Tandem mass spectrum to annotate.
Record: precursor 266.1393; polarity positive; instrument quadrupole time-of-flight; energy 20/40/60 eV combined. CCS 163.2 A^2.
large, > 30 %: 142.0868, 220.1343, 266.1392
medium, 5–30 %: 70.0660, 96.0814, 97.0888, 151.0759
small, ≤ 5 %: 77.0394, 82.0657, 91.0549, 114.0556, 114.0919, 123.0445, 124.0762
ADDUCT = [M+H]+
NEUTRAL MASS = 265.1314
NEUTRAL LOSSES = CH2O2 (formic acid (or H2O + CO)) to 220.1343
FORMULA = C14H19NO4
RDBE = 6
SMILES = c1cc(OC)ccc1OCCN1CCCC1C(=O)O
